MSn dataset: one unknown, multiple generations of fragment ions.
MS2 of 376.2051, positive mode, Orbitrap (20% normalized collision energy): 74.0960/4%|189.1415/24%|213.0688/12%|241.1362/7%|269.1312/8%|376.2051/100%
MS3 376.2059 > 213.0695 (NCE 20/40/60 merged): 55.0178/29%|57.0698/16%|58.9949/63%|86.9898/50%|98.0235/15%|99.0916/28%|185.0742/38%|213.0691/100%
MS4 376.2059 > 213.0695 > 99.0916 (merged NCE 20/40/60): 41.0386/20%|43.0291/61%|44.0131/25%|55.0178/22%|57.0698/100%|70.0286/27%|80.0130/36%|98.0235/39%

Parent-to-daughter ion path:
C20H30N3O2S+ -(C11H17N)-> C9H13N2O2S+ -(C4H2O2S)-> C5H11N2+
Identify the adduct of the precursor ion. [M+H]+
Provide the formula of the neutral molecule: C20H29N3O2S
SMILES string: O=C(CC1SC(=NCCCC)N(CCCC)C1=O)Nc1cccc(C)c1
